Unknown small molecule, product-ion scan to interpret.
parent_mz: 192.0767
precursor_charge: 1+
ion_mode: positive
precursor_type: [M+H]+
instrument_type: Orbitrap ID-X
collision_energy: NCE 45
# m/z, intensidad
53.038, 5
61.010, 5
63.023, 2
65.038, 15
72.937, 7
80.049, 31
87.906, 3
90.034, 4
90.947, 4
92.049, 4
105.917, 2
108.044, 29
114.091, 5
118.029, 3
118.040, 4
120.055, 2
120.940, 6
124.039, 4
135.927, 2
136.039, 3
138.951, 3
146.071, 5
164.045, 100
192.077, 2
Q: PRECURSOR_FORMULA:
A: C9H10N3O2+
Q: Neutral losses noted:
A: C2H4 (ethylene) to 164.045, CH2O2 (formic acid (or H2O + CO)) to 146.071, C3H6O2 (C3H6O2 (methyl acetate or propionic acid)) to 118.040
Q: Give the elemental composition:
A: C9H9N3O2
Q: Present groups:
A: carboxylic acid; benzene ring
Q: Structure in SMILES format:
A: CCn1nnc2cc(C(=O)O)ccc21
